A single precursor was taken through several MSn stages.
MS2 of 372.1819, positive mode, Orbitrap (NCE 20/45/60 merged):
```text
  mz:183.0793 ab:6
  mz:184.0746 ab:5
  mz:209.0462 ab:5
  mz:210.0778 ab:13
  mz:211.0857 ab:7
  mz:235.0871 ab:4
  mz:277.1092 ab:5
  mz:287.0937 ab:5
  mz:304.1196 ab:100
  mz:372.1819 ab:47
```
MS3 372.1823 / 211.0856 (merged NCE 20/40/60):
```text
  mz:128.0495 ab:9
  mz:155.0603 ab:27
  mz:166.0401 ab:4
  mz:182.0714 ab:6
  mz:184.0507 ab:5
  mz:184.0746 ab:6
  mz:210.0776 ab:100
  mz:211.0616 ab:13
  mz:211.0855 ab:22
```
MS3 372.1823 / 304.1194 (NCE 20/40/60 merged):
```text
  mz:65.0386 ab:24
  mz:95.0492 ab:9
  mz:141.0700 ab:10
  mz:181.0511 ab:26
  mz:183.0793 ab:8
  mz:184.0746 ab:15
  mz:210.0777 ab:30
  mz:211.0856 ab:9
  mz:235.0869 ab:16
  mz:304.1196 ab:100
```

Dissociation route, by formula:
C22H22N5O+, minus C5H8 gives C17H14N5O+
The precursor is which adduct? [M+H]+
Molecular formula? C22H21N5O
Proposed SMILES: Nc1ncnc2c1c(-c1ccc(Oc3ccccc3)cc1)nn2C1CCCC1
